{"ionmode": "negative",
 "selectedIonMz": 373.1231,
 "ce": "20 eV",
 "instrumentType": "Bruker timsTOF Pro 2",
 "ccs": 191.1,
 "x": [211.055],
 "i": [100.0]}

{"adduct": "[M-H]-", "neutral_mass": "374.1300", "formula": "C19H22N2O4S", "precursor_ion": "C19H21N2O4S-", "fragments": "211.055 C9H11N2O2S-", "rdbe": "10", "groups": "amide, alcohol, sulfonamide, benzene ring", "smiles": "CNS(=O)(=O)c1ccc2c(c1)CCN2C(=O)CC(O)Cc1ccccc1"}
